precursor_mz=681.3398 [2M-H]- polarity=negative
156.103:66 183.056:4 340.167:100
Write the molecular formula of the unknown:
C19H23N3O3
Product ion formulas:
340.167 C19H22N3O3-, 183.056 C11H7N2O-, 156.103 C8H14NO2-
Which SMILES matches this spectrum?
O=C(O)CCC1CCCN(C(=O)Cc2ccc(-n3cccn3)cc2)C1
Instrument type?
Bruker timsTOF Pro 2
Collision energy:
stepped 20/40/60 eV
Collision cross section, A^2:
253.0
